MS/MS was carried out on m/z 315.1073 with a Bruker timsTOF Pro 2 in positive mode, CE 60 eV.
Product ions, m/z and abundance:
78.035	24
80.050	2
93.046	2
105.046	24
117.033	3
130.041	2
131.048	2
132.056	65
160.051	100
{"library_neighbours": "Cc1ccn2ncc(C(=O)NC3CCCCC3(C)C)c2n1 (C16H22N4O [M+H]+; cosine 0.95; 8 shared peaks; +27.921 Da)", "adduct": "[M+H]+", "neutral_mass": "314.0991", "formula": "C13H13F3N4O2", "smiles": "COC1(C(F)(F)F)CN(C(=O)c2cnn3cc(C)cnc23)C1"}
